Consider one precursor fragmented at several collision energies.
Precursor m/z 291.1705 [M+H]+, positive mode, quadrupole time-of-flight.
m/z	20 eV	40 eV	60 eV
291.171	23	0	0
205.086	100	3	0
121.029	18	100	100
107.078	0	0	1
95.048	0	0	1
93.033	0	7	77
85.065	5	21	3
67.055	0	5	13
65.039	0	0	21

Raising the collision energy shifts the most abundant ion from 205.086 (C12H13O3+) to 121.029 (C7H5O2+).
Question: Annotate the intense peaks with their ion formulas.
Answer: 205.086 C12H13O3+, 121.029 C7H5O2+, 93.033 C6H5O+, 85.065 C5H9O+, 67.055 C5H7+, 65.039 C5H5+
Question: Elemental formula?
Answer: C16H22N2O3
Question: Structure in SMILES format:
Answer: NC1CCN(C(=O)c2ccc(OCC3CCCO3)cc2)C1
Question: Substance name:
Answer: (3S)-1-{4-[(oxolan-2-yl)methoxy]benzoyl}pyrrolidin-3-amine
